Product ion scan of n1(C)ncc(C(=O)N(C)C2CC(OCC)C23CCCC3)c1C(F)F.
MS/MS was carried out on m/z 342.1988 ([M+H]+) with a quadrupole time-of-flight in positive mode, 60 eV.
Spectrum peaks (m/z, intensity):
77.039 6
79.055 17
83.030 2
91.055 6 C7H7+
109.040 2
111.036 3
123.056 4
131.042 3 C5H5F2N2+
139.031 18 C6H4FN2O+
159.037 100 C6H5F2N2O+
Ion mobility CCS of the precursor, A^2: 176.0
